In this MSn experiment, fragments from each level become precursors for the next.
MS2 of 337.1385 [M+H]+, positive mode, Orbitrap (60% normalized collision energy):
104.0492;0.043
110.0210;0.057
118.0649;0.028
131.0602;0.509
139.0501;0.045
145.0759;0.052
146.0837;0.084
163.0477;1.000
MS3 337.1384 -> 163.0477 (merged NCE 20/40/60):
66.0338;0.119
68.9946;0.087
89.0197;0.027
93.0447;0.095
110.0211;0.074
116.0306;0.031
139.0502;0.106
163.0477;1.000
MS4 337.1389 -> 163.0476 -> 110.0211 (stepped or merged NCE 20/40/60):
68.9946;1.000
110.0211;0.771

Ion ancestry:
C15H16F3N6+ -(C9H10N4)-> C6H6F3N2+ -(C3H3N)-> C3H3F3N+
What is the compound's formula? C15H15F3N6
Report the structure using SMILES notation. C(c1cc(C(F)(F)F)nn1C)n1cc(-c2cccc(NC)c2)nn1
